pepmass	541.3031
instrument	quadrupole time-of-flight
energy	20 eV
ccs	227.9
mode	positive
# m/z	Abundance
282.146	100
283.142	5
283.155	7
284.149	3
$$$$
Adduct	[2M+Na]+
Formula	C16H21NO2
Precursor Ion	C32H42N2NaO4+
Fragments	282.146 C16H21NNaO2+
